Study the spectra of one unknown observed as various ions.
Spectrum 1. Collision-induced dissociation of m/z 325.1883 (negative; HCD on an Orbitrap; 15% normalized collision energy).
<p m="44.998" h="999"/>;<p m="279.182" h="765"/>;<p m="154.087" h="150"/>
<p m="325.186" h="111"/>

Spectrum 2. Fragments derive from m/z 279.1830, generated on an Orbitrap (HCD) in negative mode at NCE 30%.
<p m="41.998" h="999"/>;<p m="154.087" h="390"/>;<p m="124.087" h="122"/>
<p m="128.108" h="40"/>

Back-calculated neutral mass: 280.1901 from 325.1883 as [M+HCOO]-; 280.1903 from 279.1830 as [M-H]-.
1. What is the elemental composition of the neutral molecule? C14H24N4O2
2. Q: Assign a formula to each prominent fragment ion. from the [M+HCOO]- precursor, 279.182 C14H23N4O2-; 154.087 C8H12NO2-
3. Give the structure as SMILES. CCc1nn(C)cc1NC(=O)NCC1(O)CCCCC1
